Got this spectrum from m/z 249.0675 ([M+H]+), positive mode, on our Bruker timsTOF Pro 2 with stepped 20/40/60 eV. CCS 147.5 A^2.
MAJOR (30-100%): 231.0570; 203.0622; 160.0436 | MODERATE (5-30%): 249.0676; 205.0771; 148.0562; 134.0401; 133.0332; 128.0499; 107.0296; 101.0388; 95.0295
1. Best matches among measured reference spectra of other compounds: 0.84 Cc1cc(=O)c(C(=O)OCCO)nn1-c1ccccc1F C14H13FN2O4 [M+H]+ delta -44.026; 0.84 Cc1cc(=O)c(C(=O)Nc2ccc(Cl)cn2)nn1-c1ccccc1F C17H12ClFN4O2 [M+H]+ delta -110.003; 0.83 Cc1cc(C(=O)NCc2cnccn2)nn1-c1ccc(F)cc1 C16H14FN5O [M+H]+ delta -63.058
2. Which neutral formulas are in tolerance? C12H9FN2O3 (+2.0 ppm), C10H14FO4P (-4.6 ppm), C15H8N2O2 (+6.6 ppm); 29 CHNOPSFCl formulas within 10 ppm
3. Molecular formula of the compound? C12H9FN2O3
4. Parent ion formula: C12H10FN2O3+
5. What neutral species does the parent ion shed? H2O (water) to 231.0570, CO2 (carbon dioxide) to 205.0771, CH2O2 (formic acid (or H2O + CO)) to 203.0622
6. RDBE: 9
7. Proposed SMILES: C(=O)(O)c1nn(-c2ccccc2F)c(C)cc1=O
8. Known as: 1-(2-fluorophenyl)-6-methyl-4-oxo-1,4-dihydropyridazine-3-carboxylic acid
